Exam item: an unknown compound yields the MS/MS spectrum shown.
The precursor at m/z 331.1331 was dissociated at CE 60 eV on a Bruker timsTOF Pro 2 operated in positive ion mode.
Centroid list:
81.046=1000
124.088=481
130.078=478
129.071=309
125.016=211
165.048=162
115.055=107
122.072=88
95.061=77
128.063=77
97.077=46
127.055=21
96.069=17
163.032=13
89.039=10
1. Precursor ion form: [M+H]+
2. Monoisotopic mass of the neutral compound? 330.1247
3. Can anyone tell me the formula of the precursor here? C17H20ClN4O+
4. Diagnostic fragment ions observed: 125.016 = chlorobenzyl
5. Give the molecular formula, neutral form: C17H19ClN4O
6. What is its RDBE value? 10
7. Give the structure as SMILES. O=C(NC1CCCc2ccc(Cl)cc21)N1CCn2cncc2C1
